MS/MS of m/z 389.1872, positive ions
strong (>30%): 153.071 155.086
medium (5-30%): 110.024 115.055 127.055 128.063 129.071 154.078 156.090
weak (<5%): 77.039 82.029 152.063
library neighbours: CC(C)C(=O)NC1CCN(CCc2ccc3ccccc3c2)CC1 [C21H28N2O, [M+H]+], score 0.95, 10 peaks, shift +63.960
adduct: [M+H]+
formula: C24H24N2O3
smiles: CN(CCc1cccc2ccccc12)C(=O)CN1C(=O)C2C3C=CC(C3)C2C1=O
instrument: Bruker timsTOF Pro 2
collision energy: 60 eV
ccs: 184.6
